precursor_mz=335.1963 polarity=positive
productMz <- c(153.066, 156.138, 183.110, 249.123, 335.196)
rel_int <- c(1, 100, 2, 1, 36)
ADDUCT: [M+H]+
NEUTRAL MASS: 334.1893
FORMULA: C18H26N2O4
FRAGMENTS: 156.138 C9H18NO+
SMILES: CC(C)C1CN(C(C)C(=O)NCc2ccc(C(=O)O)cc2)CCO1
INSTRUMENT: Orbitrap ID-X
COLLISION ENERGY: NCE 20%
